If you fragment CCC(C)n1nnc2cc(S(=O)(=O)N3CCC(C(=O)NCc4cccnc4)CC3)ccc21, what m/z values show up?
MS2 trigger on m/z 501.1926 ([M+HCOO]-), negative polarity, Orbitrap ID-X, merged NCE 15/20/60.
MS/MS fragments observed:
m/z 501.194 (59)
m/z 455.187 (794)
m/z 253.076 (999)
m/z 238.065 (295)
m/z 225.070 (137)
m/z 161.108 (97)
m/z 118.040 (203)
m/z 44.998 (358)
